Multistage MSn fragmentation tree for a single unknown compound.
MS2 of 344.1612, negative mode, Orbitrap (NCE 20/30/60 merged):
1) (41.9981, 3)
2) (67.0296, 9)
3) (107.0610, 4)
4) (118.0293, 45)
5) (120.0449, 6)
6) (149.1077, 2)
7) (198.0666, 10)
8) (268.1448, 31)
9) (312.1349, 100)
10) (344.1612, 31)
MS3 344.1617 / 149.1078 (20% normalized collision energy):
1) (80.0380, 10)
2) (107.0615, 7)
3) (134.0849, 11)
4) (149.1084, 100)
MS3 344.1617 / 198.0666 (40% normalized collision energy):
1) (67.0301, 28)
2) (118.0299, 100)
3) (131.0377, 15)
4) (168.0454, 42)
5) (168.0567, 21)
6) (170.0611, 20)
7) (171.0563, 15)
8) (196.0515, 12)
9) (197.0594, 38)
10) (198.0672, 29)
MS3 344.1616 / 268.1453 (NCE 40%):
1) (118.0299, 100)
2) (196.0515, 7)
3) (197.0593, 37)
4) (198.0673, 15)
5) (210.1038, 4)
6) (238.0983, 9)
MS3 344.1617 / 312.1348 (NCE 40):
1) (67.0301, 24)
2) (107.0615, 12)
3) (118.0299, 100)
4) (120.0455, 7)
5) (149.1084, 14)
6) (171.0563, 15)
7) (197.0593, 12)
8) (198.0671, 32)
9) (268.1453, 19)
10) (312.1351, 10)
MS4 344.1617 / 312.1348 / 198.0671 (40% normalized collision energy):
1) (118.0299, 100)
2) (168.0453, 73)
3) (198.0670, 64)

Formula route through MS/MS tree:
C18H22N3O4-, minus C9H9NO4 gives C9H13N2-
C18H22N3O4-, minus C7H14O3 gives C11H8N3O-
C18H22N3O4-, minus C2H4O3 gives C16H18N3O-
C18H22N3O4-, minus CH4O gives C17H18N3O3-, minus C6H10O2 gives C11H8N3O-
Q: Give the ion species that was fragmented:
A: [M-H]-
Q: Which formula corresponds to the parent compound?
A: C18H23N3O4
Q: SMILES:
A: CCC(CC)n1nccc1C(=O)NC(C(=O)OC)c1cccc(O)c1
